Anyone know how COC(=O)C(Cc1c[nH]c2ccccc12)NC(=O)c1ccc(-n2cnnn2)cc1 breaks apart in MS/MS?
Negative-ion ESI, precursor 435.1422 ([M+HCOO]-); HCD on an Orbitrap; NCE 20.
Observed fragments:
>30% at m/z 260.0769; 361.1284.
5-30% at m/z 172.0503; 200.0450; 228.0511; 389.1349 [C20H17N6O3-].
<5% at m/z 232.0719.
